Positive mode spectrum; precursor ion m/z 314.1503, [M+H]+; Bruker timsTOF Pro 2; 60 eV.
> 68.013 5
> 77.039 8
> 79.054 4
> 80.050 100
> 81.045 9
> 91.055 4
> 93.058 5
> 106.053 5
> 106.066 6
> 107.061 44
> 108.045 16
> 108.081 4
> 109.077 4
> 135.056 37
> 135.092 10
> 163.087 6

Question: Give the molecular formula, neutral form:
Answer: C17H19N3O3
Question: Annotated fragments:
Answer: 135.092 C8H11N2+; 135.056 C7H7N2O+; 108.045 C6H6NO+; 107.061 C6H7N2+; 80.050 C5H6N+
Question: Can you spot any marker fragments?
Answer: 91.055 = benzyl/tropylium, 77.039 = phenyl
Question: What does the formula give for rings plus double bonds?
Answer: 10
Question: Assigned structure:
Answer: CCn1cc(C(=O)Nc2ccc(CC(=O)O)cc2)c(C2CC2)n1
